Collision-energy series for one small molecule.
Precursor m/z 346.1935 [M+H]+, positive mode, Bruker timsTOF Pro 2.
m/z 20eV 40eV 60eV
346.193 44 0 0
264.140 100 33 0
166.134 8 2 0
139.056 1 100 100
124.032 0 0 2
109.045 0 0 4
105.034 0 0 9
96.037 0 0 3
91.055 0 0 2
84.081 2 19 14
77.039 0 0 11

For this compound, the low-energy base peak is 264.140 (C15H19FNO2+) and the high-energy base peak is 139.056 (C8H8FO+).
- Which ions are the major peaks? 264.140 C15H19FNO2+, 139.056 C8H8FO+, 84.081 C5H10N+, 77.039 C6H5+
- Predicted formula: C19H24FN3O2
- What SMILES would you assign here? n1(CC2CCCN2C(=O)CCc2ccc(OC)c(F)c2)cc(C)cn1
